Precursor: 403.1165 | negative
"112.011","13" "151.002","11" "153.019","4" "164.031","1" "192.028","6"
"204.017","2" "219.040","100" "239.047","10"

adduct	[M-H]-
neutral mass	404.1231
formula	C18H18F2N6OS
precursor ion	C18H17F2N6OS-
fragments	239.047 C11H9F2N2S-, 219.040 C11H8FN2S-, 192.028 C10H7FNS-
smiles	Cc1nc(NC(=O)NCc2nnc3n2CCC3)sc1Cc1ccc(F)cc1F
instrument	Bruker timsTOF Pro 2
collision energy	40 eV
ccs	199.3
